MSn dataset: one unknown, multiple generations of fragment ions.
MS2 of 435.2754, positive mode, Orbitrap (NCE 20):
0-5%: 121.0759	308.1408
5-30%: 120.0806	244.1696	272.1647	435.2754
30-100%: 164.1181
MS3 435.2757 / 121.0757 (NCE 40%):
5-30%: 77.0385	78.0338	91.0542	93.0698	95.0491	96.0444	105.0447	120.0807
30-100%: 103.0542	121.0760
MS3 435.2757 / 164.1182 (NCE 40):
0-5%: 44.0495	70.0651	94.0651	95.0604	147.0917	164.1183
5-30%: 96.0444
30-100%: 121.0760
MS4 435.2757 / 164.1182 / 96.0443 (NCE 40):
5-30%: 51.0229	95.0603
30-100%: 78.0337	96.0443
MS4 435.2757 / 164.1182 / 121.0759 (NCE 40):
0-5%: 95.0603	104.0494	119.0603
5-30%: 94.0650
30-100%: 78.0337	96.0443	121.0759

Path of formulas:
C26H35N4O2+, minus C19H26N2O2 gives C7H9N2+
C26H35N4O2+, minus C17H21NO2 gives C9H14N3+, minus C2H5N gives C7H9N2+
Adduct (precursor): [M+H]+
Give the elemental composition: C26H34N4O2
Assigned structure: O=C(CC1CCCCC1)NC(Cc1ccccc1)C(=O)N1CCN(c2ccccn2)CC1
Proposed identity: 2-CYCLOHEXYL-N-{1-OXO-3-PHENYL-1-[4-(PYRIDIN-2-YL)PIPERAZIN-1-YL]PROPAN-2-YL}ACETAMIDE
